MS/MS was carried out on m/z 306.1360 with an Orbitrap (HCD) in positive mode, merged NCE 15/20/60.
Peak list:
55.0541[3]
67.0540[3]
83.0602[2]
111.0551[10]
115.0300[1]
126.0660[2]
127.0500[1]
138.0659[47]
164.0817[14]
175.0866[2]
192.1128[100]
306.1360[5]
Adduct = [M+H]+
Precursor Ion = C14H17FN5O2+
Formula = C14H16FN5O2
Rdbe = 9
Groups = aniline nitrogen; piperidine; pyrimidine; aryl fluoride
Smiles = Cn1ccnc(N2CCC(Oc3ncc(F)cn3)CC2)c1=O
